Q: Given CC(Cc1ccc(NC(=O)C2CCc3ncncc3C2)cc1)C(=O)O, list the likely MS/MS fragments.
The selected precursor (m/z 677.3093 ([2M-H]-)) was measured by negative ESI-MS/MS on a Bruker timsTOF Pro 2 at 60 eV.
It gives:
(176.0833,34) C9H10N3O- / (178.0870,73) C10H12NO2- / (252.1147,83) C15H14N3O- / (265.1245,29) / (292.1454,48) C18H18N3O- / (294.1617,122) C18H20N3O- / (338.1511,1000) C19H20N3O3-
Collision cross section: 257.0
